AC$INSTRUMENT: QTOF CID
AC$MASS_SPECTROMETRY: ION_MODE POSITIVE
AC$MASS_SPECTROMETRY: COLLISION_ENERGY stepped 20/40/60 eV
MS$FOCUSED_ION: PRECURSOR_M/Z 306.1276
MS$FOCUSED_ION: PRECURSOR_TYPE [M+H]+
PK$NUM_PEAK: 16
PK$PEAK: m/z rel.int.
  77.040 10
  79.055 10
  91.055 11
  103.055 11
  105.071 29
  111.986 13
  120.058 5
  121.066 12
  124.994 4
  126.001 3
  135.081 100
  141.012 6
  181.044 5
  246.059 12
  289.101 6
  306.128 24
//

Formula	C15H19N3O2S
Rdbe	8
Smiles	COc1ccccc1CCN(C)C(=O)c1csc(CN)n1
